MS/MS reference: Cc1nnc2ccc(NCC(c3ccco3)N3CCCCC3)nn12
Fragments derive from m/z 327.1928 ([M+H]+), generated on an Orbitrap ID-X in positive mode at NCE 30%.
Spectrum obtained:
high [over 30%]: 242.104,214.109. mid [5 to 30%]: 86.096. low [up to 5%]: 213.101,200.093,178.123,135.066,108.044,107.060,93.057,93.033,80.049.
